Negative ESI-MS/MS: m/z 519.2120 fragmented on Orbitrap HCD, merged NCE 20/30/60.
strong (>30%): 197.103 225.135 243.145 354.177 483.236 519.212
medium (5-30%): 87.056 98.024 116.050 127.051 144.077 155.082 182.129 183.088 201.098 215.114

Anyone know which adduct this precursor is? [M+Cl]-. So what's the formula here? C24H32N6O5. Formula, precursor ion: C24H32ClN6O5-. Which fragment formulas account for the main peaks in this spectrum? 483.236 C24H31N6O5-, 354.177 C15H24N5O5-, 116.050 C8H6N-. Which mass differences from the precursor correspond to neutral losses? ClH (hydrogen chloride) to 483.236. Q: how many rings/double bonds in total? 12. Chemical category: Carboxylic acids and derivatives. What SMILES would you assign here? CC1NC(=O)C(Cc2c[nH]c3ccccc23)NC(=O)C(C)NC(=O)C(C(C)C)NC(=O)CNC1=O. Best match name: Segetalin b. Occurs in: Gypsophila vaccaria.
